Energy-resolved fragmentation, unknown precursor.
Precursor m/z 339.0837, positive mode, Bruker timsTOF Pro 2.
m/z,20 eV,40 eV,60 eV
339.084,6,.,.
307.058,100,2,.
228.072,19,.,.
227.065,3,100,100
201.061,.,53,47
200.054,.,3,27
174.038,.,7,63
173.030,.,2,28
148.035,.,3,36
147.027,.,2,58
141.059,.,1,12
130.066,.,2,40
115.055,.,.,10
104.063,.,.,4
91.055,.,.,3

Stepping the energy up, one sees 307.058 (C14H15N2O2S2+) lose its lead to 227.065 (C13H11N2S+).
Q: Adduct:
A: [M+H]+
Q: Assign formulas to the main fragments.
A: 307.058 C14H15N2O2S2+, 227.065 C13H11N2S+, 200.054 C12H10NS+, 174.038 C10H8NS+
Q: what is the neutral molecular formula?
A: C15H18N2O3S2
Q: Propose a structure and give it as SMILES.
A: COC(C)c1nc(-c2ccc3c(c2)CCN3S(C)(=O)=O)cs1
